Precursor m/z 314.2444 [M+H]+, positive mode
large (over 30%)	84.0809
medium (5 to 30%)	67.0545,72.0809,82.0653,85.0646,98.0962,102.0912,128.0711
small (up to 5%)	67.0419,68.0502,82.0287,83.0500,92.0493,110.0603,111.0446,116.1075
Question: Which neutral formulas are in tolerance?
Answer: C16H31N3O3 (+1.9 ppm), C14H28FN7 (-6.1 ppm), C16H31F4N (-6.8 ppm), C14H30F3N3O (+9.7 ppm), C11H29F2N7O (-9.7 ppm); 6 CHNOPSFCl formulas within 10 ppm
Question: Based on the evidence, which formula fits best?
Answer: C16H31N3O3
Question: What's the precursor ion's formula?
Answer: C16H32N3O3+
Question: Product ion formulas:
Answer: 128.0711 C6H10NO2+; 102.0912 C5H12NO+; 98.0962 C6H12N+; 85.0646 C5H9O+; 84.0809 C5H10N+; 82.0653 C5H8N+; 72.0809 C4H10N+; 67.0545 C5H7+
Question: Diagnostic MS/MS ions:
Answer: 84.0809 = tetrahydropyridinium (piperidine type)
Question: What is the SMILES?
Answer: CC1CN(C(C)(C)CNC(=O)N2CCCC(O)C2)CC(C)O1
Question: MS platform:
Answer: Bruker timsTOF Pro 2
Question: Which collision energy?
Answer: 60 eV
Question: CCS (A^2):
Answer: 175.9
